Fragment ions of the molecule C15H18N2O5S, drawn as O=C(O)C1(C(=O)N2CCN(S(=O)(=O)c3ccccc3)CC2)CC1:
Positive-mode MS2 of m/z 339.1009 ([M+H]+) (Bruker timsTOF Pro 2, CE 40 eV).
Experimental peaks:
152.0710	100	C8H10NO2+
113.0233	85	C5H5O3+
95.0131	77	C5H3O2+
85.0758	57	C4H9N2+
77.0385	55	C6H5+
180.0893	47	C9H12N2O2+
141.0007	46	C6H5O2S+
97.0287	36	C5H5O2+
86.0838	34	C4H10N2+
162.0784	33	C9H10N2O+
227.0846	32	C10H15N2O2S+
179.0826	27	C9H11N2O2+
253.0637	21	C11H13N2O3S+
124.0765	19	C7H10NO+
83.0606	14	C4H7N2+
69.0331	8	C4H5O+
CCS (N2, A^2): 173.0
